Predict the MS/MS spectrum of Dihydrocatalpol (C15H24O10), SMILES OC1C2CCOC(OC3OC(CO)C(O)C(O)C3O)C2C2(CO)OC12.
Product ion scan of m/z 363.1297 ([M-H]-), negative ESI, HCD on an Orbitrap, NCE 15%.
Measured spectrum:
strong (>30%): 171.0651 [C8H11O4-] 183.0651 [C9H11O4-] 201.0759 [C9H13O5-]
medium (5-30%): 363.1290 [C15H23O10-]
